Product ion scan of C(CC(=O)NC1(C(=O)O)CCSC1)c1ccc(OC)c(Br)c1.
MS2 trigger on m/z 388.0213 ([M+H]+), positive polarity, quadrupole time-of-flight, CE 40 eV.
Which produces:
85.0114 : 5 (C4H5S+);
87.0271 : 13 (C4H7S+);
102.0378 : 16 (C4H8NS+);
131.0166 : 34 (C5H7O2S+);
148.0433 : 17 (C5H10NO2S+);
198.9758 : 100 (C8H8BrO+)
